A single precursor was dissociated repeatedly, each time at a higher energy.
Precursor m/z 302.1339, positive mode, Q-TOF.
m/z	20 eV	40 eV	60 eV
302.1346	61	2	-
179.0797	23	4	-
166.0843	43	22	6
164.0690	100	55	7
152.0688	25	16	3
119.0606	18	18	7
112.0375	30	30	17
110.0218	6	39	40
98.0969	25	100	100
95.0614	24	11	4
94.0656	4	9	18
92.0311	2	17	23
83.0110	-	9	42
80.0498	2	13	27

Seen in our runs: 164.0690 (C7H9F3N+) tops the low-energy scan, 98.0969 (C6H12N+) tops the high-energy scan.
Question: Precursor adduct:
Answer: [M+H]+
Question: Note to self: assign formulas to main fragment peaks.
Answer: 179.0797 C7H10F3N2+, 166.0843 C7H11F3N+, 164.0690 C7H9F3N+, 152.0688 C6H9F3N+, 112.0375 C3H5F3N+, 110.0218 C3H3F3N+, 98.0969 C6H12N+, 95.0614 C5H7N2+
Question: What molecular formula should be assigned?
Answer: C11H14F3N7
Question: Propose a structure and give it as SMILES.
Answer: FC(F)(F)CN1CCC(CNc2ccc3nnnn3n2)C1
